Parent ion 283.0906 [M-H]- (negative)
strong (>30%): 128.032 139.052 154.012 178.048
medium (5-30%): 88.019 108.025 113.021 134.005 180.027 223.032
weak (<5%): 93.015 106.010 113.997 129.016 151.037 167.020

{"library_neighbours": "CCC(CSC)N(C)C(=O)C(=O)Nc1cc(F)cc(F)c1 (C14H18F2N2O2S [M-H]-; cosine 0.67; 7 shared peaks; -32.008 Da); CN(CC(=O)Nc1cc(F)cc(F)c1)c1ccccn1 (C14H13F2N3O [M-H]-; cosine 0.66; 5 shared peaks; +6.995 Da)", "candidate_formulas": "C13H14F2N2O3 (+2.2 ppm), C11H16F4N2S (+3.0 ppm), C11H11F3N6 (-6.5 ppm); 30 CHNOPSFCl formulas within 10 ppm", "formula": "C13H14F2N2O3", "fragments": "178.048 C10H6F2N-; 139.052 C6H7N2O2-; 128.032 C6H4F2N-", "smiles": "C1CCN(C(=O)OC)C1C(=O)Nc1ccc(F)c(F)c1", "instrument": "Bruker timsTOF Pro 2", "collision_energy": "60 eV", "ccs": "161.0"}
